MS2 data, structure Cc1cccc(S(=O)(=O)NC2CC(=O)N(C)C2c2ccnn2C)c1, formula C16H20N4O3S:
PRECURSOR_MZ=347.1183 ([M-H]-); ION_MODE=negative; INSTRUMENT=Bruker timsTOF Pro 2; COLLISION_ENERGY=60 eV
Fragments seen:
big peaks (over 30%): m/z 106.066 [C7H8N-] 170.028 [C7H8NO2S-]
mid-size peaks (5 to 30%): m/z 78.972 [HNO2S-] 79.980 [H2NO2S-] 91.055 [C7H7-] 107.049 155.016 [C7H7O2S-]
small peaks (up to 5%): m/z 158.060
